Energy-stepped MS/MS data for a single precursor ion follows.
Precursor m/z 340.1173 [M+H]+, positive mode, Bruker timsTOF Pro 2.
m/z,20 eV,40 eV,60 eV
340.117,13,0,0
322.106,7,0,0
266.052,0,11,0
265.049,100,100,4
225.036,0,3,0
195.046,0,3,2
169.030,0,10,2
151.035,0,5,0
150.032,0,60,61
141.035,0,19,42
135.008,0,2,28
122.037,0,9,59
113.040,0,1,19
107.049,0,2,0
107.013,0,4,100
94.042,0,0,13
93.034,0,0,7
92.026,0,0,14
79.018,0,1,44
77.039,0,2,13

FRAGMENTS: 265.049 C11H9F4O3+, 150.032 C8H6O3+, 122.037 C7H6O2+, 94.042 C6H6O+, 77.039 C6H5+
FORMULA: C14H17F4NO4
SMILES: COc1ccc(OCC(F)(F)C(F)F)c(C(=O)NCC(C)O)c1
NAME: N-(2-hydroxypropyl)-5-methoxy-2-(2,2,3,3-tetrafluoropropoxy)benzamide
